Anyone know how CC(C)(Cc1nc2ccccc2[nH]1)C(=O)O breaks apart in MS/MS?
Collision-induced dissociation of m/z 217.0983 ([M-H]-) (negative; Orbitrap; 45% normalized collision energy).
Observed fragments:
m/z 130.053, y 1.000, annotation C8H6N2-
m/z 131.061, y 0.115, annotation C8H7N2-
m/z 157.077, y 0.038, annotation C10H9N2-
m/z 162.043, y 0.085
m/z 173.108, y 0.574, annotation C11H13N2-
m/z 199.087, y 0.036, annotation C12H11N2O-
